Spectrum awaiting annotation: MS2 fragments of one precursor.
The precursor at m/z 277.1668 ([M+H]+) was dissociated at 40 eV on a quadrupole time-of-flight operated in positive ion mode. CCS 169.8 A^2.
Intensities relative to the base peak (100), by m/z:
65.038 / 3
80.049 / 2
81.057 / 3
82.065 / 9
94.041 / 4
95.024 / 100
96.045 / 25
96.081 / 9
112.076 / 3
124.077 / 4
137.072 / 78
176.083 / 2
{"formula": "C14H20N4O2", "smiles": "c1(C)onc(CC)c1CNC(=O)c1ccn(C(C)C)n1", "name": "N-[(3-ethyl-5-methyl-1,2-oxazol-4-yl)methyl]-1-(propan-2-yl)-1H-pyrazole-3-carboxamide"}
